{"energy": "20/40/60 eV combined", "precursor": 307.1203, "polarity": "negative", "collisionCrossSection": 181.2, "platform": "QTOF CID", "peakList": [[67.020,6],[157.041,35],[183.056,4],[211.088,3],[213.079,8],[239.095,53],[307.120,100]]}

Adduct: [M-H]-
Formula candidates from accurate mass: C17H16N4O2 (+0.8 ppm), C11H22Cl2N6 (-2.3 ppm), C9H20N6O4S (+2.9 ppm), C15H21N2O3P (-4.6 ppm), C17H21FO2S (+9.6 ppm); 35 CHNOPSFCl formulas within 10 ppm
MolecularFormula: C17H16N4O2
Main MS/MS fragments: 239.095 C13H11N4O-; 213.079 C11H9N4O-; 67.020 C4H3O-
What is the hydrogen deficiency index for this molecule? 12
Detected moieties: amide; benzene ring; furan
Any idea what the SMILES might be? C(c1ccc(NC(=O)c2ccco2)cc1)c1nnc2n1CCC2
Putative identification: N-[4-({5H,6H,7H-pyrrolo[2,1-c][1,2,4]triazol-3-yl}methyl)phenyl]furan-2-carboxamide
